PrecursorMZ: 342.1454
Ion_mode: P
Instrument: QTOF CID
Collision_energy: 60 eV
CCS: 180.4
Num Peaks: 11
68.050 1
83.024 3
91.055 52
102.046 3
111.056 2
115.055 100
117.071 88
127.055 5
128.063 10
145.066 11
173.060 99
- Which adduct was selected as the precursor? [M+H]+
- Proposed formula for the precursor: C18H20N3O4+
- Which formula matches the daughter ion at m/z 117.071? C9H9+
- Anyone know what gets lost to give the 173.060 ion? C7H11N3O2
- Assigned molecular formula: C18H19N3O4
- Which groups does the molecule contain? amide; alcohol; benzene ring; pyrrolidine; furan
- Compound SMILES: Cc1noc(C2CC(O)CN2C(=O)c2oc3c(C)cccc3c2C)n1
